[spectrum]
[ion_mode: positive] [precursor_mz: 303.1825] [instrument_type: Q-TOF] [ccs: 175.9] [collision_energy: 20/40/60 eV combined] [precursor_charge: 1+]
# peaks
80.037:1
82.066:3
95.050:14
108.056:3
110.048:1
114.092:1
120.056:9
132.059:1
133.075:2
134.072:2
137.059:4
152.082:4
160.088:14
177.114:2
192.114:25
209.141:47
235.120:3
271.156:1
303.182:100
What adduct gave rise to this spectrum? [M+H]+
Composition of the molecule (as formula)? C16H22N4O2
Annotation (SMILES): COC1CC(CNC(=O)C=C2CCC2)N(c2ccncn2)C1
